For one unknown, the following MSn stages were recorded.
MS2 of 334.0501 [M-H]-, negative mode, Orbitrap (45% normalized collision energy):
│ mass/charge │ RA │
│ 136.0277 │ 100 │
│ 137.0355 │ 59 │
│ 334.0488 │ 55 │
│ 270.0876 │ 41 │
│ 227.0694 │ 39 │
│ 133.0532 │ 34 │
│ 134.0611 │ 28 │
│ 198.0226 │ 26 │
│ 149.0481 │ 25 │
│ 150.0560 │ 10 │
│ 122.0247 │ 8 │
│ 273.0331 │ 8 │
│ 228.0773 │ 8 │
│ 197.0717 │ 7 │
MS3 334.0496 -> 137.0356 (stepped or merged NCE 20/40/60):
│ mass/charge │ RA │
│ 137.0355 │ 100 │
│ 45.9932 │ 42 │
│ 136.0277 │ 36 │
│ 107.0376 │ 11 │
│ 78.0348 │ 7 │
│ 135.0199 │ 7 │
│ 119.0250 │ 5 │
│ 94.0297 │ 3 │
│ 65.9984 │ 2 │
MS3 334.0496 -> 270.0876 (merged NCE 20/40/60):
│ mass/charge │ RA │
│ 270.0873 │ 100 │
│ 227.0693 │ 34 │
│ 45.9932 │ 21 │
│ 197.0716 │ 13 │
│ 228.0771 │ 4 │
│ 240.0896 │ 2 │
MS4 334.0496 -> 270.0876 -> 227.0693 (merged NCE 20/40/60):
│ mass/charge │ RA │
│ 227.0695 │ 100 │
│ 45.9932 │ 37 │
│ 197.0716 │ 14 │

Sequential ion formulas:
C14H12N3O5S- -(C8H7NO3S)-> C6H5N2O2-
What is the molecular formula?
C14H13N3O5S
What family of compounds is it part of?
Benzenoids > Benzene and substituted derivatives > Sulfanilides
Predicted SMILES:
CC(=O)Nc1ccc(S(=O)(=O)Nc2ccc([N+](=O)[O-])cc2)cc1
State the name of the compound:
sulfanitran
